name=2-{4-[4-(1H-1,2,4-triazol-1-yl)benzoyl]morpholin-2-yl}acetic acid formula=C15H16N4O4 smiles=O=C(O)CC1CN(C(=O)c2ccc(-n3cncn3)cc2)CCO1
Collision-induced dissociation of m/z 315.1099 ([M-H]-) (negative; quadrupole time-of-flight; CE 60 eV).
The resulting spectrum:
68.025:161 143.048:109 144.056:999
